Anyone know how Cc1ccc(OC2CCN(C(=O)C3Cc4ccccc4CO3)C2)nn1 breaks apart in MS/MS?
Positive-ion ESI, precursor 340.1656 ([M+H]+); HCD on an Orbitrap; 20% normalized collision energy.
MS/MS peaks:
INTENSE (over 30%): 70.0649; 230.1181
MODERATE (5 to 30%): 105.0698; 111.0552; 133.0647; 163.0867; 180.1134; 340.1657
FAINT (up to 5%): 202.1230
